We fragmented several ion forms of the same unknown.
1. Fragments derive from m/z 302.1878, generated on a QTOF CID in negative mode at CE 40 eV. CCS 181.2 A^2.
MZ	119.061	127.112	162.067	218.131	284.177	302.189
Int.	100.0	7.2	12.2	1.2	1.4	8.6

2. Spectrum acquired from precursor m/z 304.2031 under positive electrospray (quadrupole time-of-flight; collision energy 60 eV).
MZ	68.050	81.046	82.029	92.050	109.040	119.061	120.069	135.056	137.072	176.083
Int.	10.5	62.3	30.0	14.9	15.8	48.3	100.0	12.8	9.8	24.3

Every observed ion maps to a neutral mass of 303.1951 from 302.1878 as [M-H]-; 303.1958 from 304.2031 as [M+H]+.
Neutral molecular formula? C17H25N3O2
Which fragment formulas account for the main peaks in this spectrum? from the [M-H]- precursor, 162.067 C8H8N3O-; 127.112 C8H15O-; 119.061 C7H7N2-
Any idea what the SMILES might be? CC(C)(CNC(=O)c1cnc(C2CC2)nc1)C1(O)CCCC1
